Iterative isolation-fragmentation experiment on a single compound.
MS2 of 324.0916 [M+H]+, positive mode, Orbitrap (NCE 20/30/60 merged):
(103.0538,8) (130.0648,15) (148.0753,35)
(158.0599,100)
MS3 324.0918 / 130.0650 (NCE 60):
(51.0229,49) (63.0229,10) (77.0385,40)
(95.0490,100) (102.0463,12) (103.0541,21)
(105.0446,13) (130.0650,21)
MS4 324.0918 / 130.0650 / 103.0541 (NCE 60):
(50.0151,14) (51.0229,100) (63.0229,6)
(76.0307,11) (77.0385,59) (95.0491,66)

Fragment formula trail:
C16H14N5OS+, minus C7H6N4OS gives C9H8N+, minus CHN gives C8H7+
What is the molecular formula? C16H13N5OS
Structure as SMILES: Cn1ccc2c(C(=O)Nc3cn[nH]c3-c3nccs3)cccc21
